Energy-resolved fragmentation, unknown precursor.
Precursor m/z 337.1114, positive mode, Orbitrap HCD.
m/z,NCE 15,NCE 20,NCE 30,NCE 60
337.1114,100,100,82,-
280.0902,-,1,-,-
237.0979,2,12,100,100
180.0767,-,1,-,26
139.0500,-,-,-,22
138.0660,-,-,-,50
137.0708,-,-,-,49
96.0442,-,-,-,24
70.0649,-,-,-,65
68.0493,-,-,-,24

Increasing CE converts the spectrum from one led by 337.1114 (C12H16F3N4O4+) to one led by 237.0979 (C10H13N4O3+).
adduct: [M+H]+
formula: C12H15F3N4O4
smiles: Cn1c(=O)cc(N2CCC(NC(=O)OCC(F)(F)F)C2)[nH]c1=O
